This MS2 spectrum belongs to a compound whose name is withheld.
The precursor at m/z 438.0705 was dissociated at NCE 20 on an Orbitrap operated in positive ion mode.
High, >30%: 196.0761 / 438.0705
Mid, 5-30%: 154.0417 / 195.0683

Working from [M+H]+: M = 438.0705 - 1.0073 = 437.0632 Da.
formula_candidates=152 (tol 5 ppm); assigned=C19H20ClN3O3S2; error=-0.5 ppm; rdbe=11
Annotated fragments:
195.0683 C10H12ClN2+, loss of C9H9NO3S2
154.0417 C8H9ClN+, loss of C11H12N2O3S2
Fragment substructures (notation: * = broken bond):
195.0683 *N1CCN(c2ccc(Cl)cc2)CC1
The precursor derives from 1-(4-CHLOROPHENYL)-4-{[4-(3-ETHYL-1,2-OXAZOL-5-YL)THIOPHEN-2-YL]SULFONYL}PIPERAZINE (C19H20ClN3O3S2), SMILES CCc1cc(-c2csc(S(=O)(=O)N3CCN(c4ccc(Cl)cc4)CC3)c2)on1.
